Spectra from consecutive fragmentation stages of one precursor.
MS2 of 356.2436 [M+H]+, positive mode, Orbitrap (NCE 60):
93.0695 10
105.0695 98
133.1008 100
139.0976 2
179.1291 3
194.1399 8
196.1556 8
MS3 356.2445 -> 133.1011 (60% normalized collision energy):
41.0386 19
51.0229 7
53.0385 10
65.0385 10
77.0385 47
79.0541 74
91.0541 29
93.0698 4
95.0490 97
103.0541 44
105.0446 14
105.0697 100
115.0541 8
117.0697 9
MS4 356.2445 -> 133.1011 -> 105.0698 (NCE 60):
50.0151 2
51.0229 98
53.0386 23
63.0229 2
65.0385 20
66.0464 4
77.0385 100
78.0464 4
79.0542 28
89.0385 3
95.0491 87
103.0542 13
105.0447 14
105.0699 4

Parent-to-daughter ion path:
C20H30N5O+ -(C10H17N5O)-> C10H13+ -(C2H4)-> C8H9+
Formula: C20H29N5O
Smiles: Cc1ccc(C(C)(C)C(=O)N2CCC(c3nc(N(C)C)n[nH]3)CC2)cc1
